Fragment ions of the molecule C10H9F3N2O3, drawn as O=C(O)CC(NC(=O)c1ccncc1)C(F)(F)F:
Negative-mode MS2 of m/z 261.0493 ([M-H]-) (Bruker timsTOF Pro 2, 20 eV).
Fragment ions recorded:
1) 121.0406 [100] (C6H5N2O-)
2) 197.0533 [88] (C9H7F2N2O-)
3) 261.0505 [59] (C10H8F3N2O3-)
4) 139.0008 [23] (C4H2F3O2-)
5) 177.0465 [14] (C9H6FN2O-)
6) 217.0597 [5] (C9H8F3N2O-)
7) 149.0515 [4]
Ion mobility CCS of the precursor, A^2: 207.6
